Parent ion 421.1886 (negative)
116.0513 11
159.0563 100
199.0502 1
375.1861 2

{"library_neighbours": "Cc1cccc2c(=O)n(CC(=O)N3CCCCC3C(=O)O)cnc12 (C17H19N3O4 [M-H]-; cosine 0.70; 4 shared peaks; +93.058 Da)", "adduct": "[M+HCOO]-", "formula": "C22H24N4O2", "groups": "amide; benzene ring; pyridine; indole", "smiles": "NC(=O)c1cn(CC(=O)N2CCCCCC2c2ccncc2)c2ccccc12", "instrument": "Bruker timsTOF Pro 2", "collision_energy": "40 eV", "ccs": "188.6"}
